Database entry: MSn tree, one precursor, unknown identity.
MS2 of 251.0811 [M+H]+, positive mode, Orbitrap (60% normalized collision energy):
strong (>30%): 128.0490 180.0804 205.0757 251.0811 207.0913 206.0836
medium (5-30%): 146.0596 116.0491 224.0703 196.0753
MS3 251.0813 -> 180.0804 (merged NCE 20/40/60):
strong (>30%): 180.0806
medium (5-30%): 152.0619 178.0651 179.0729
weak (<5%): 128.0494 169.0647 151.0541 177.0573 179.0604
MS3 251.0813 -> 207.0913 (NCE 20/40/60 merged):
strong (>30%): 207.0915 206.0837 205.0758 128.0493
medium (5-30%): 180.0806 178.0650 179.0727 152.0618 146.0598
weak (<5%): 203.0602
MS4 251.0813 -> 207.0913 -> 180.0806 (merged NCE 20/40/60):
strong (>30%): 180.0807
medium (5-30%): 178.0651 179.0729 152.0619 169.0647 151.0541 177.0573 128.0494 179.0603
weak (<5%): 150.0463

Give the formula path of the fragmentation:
C15H11N2O2+ -(CO2)-> C14H11N2+ -(CHN)-> C13H10N+
formula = C15H10N2O2
smiles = O=C(O)c1cc(-c2cccnc2)nc2ccccc12
